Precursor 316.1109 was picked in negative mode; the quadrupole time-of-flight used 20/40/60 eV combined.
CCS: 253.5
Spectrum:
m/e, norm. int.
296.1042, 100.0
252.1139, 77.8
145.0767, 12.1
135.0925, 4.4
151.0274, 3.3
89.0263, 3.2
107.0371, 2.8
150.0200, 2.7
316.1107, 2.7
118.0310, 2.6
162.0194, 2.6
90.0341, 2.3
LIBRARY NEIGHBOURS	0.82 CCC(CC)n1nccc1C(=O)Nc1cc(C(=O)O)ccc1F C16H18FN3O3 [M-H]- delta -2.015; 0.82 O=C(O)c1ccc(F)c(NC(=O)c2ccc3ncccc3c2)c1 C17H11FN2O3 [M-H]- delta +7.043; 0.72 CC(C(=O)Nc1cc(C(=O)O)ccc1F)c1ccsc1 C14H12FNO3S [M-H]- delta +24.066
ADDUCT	[M-H]-
FORMULA	C16H16FN3O3
SMILES	Cc1ncc(C(=O)Nc2cc(C(=O)O)ccc2F)c(C(C)C)n1
NAME	4-fluoro-3-[2-methyl-4-(propan-2-yl)pyrimidine-5-amido]benzoic acid
